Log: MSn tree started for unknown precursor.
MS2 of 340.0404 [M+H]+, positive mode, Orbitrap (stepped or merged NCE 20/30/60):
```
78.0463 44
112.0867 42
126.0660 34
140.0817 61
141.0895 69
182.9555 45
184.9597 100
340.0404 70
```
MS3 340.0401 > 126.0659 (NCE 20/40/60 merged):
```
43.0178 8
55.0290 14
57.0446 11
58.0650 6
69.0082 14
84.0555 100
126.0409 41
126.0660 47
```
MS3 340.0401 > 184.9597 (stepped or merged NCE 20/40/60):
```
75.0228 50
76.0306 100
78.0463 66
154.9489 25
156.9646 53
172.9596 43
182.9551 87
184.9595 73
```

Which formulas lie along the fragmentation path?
C12H15BrN5O2+ -(C5H9N5O)-> C7H6BrO+
Question: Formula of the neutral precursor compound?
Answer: C12H14BrN5O2
Question: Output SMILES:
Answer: CCCn1nnnc1NC(=O)COc1ccc(Br)cc1
